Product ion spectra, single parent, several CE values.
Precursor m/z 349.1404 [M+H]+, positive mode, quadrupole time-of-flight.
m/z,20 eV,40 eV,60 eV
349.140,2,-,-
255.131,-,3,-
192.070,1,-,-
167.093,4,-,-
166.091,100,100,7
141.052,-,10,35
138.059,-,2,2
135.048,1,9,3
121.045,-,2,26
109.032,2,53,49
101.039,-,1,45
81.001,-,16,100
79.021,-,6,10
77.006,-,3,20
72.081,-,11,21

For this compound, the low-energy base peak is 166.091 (C6H16NO2S+) and the high-energy base peak is 81.001 (CH5O2S+).
formula: C15H22F2N2O3S
smiles: CCS(=O)(=O)CC(C)N(C)C(=O)NCCc1ccc(F)cc1F
name: 1-[2-(2,4-difluorophenyl)ethyl]-3-[1-(ethanesulfonyl)propan-2-yl]-3-methylurea
